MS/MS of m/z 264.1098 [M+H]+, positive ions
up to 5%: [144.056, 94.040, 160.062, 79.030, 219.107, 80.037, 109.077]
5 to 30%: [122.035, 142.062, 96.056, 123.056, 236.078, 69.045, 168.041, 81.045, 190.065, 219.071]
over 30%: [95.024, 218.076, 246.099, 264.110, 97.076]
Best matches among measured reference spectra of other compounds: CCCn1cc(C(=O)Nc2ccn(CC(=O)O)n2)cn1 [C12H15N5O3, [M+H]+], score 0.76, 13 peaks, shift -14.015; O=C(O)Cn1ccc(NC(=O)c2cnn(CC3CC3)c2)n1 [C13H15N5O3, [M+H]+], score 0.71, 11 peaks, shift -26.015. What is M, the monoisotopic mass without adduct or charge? 263.1018. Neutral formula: C11H13N5O3. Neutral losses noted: H2O (water) to 246.099. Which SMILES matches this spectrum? CCn1nccc1C(=O)Nc1ccn(CC(=O)O)n1. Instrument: Bruker timsTOF Pro 2. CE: stepped 20/40/60 eV. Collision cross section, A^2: 153.7.
